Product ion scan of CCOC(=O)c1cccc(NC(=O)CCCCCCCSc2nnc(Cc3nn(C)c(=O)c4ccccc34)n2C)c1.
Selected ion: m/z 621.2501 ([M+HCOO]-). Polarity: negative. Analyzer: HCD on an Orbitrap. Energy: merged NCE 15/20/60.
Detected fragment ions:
strong (30-100%) | 57.9752, 284.0601, 575.2424
medium (5-30%) | 254.1035, 270.0447, 285.0678, 286.0756
weak (0-5%) | 164.0713, 269.0365
